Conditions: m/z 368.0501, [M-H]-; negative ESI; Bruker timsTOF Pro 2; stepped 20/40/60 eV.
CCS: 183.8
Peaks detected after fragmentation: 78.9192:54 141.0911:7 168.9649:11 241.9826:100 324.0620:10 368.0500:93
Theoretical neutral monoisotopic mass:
369.0576
Determine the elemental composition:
C16H20BrNO4
Can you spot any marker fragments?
78.9192 = bromide
Report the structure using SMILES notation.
O=C(O)CN(Cc1cccc(Br)c1)C(=O)CC1CCOCC1
